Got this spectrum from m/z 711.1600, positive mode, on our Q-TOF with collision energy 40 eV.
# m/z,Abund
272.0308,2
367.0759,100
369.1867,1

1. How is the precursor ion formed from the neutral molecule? [2M+Na]+
2. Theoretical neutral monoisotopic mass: 344.0856
3. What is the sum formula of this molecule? C15H13FN6OS
4. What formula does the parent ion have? C30H26F2N12NaO2S2+
